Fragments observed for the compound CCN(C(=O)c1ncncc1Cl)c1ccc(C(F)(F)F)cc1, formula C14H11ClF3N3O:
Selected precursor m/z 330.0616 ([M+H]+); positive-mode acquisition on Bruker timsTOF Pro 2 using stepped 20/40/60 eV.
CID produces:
strong (>30%): 112.991 85.980 140.986 330.062
medium (5-30%): 312.052 286.036 174.053
CCS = 167.5
